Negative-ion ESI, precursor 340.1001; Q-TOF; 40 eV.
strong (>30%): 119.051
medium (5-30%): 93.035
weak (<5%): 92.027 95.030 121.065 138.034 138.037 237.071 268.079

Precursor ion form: [M-H]-. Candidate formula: C19H16FNO4. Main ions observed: 119.051 C8H7O-; 93.035 C6H5O-. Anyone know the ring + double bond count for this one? 12. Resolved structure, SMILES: O=C(O)CCc1ccc(OCc2coc(-c3cccc(F)c3)n2)cc1.
